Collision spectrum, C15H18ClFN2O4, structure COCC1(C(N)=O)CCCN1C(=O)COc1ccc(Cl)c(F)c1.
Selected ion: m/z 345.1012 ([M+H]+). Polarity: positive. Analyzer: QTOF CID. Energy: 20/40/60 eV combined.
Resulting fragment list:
       MZ rel. int.     label
-----------------------------
   82.066        34    C5H8N+
   95.029        66    C6H4F+
   96.081        41   C6H10N+
   97.089        88   C6H11N+
  108.984        24   C6H2Cl+
  112.076        70  C6H10NO+
  114.092       244  C6H12NO+
  124.076       115
  126.092        27  C7H12NO+
  127.099        22  C7H13NO+
  128.991       190  C6H3ClF+
  131.006        77  C6H5ClF+
  155.094        25 C8H13NO2+
  156.997        47
  159.001       192 C7H5ClFO+
  240.059        33 C12H12ClFNO+
  272.085       160 C13H16ClFNO2+
  300.081       999 C14H16ClFNO3+
  313.075        72 C14H15ClFN2O3+
  345.100        33 C15H19ClFN2O4+
CCS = 240.1
